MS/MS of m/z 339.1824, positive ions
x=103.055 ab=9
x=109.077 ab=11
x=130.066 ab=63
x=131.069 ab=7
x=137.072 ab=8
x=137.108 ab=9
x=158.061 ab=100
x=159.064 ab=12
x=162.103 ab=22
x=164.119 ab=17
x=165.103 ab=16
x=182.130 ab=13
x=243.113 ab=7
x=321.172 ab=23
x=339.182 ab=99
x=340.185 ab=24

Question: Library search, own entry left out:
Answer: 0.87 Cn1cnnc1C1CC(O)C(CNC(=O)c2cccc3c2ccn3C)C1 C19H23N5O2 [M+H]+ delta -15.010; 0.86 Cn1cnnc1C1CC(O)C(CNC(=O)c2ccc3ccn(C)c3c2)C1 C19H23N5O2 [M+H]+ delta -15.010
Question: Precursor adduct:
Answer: [M+H]+
Question: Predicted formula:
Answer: C19H22N4O2
Question: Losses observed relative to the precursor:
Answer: H2O (water) to 321.172
Question: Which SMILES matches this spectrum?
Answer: c1cn(CC)c(C2OCCC2NCc2cc3ccccc3nc2O)n1
Question: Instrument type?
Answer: Bruker timsTOF Pro 2
Question: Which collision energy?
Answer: 20/40/60 eV combined
Question: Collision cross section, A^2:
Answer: 179.3
